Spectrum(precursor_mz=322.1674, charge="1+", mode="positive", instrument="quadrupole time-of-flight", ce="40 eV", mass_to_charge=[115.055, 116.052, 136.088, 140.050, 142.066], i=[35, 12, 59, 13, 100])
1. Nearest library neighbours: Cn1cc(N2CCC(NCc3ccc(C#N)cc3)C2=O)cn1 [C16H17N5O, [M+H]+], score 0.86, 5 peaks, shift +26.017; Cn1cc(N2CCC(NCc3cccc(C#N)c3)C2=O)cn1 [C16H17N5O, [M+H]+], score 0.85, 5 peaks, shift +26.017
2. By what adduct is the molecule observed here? [M+H]+
3. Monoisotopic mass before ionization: 321.1590
4. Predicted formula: C18H19N5O
5. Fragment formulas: 142.066 C10H8N+; 140.050 C10H6N+; 136.088 C7H10N3+; 115.055 C9H7+
6. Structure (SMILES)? C1CC1(C(=O)NC1CCCn2nc(C)nc21)c1cccc(C#N)c1
